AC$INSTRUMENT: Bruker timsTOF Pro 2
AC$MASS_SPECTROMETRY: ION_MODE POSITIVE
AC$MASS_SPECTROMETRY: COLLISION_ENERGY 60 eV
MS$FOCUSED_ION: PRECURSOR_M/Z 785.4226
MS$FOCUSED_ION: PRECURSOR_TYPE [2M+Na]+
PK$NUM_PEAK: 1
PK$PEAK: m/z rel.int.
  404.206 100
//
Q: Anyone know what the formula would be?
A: C21H27N5O2
